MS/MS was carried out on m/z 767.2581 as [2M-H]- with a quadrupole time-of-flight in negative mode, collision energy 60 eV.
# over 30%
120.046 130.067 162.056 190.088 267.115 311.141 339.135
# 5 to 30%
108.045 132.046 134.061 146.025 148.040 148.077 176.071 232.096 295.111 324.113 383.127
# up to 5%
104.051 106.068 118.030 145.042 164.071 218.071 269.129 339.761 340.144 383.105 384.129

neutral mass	384.1321
precursor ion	C40H39N4O12-
fragments	339.135 C19H19N2O4-, 311.141 C18H19N2O3-, 162.056 C9H8NO2-
formula	C20H20N2O6
groups	carboxylic acid, amide, lactam, methoxy, benzene ring
smiles	c1c(CNC(=O)CN2C(=O)C(C)Oc3ccccc32)ccc(OC)c1C(=O)O
name	2-methoxy-5-{[2-(2-methyl-3-oxo-3,4-dihydro-2H-1,4-benzoxazin-4-yl)acetamido]methyl}benzoic acid
